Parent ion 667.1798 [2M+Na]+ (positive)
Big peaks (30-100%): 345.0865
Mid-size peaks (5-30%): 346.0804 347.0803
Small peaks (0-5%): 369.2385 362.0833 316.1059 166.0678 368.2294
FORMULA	C13H17F3N2O2S
SMILES	Cc1csc(C2(NC(=O)COCC(F)(F)F)CCCC2)n1
NAME	N-[1-(4-methyl-1,3-thiazol-2-yl)cyclopentyl]-2-(2,2,2-trifluoroethoxy)acetamide
INSTRUMENT	Bruker timsTOF Pro 2
COLLISION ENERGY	stepped 20/40/60 eV
CCS	244.4
